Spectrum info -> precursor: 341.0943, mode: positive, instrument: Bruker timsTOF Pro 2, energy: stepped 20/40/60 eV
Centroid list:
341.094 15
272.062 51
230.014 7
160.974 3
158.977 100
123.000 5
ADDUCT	[M+H]+
FORMULA	C15H18Cl2N4O
SMILES	c1ncnn1CCC(=O)N(Cc1ccc(Cl)c(Cl)c1)C(C)C
